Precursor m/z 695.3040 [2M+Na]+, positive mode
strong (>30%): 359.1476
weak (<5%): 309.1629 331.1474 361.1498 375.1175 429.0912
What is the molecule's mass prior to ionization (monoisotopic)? 336.1586
What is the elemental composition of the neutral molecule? C19H20N4O2
Calculate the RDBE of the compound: 12
Instrument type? Bruker timsTOF Pro 2
Energy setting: stepped 20/40/60 eV
Collision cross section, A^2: 241.4
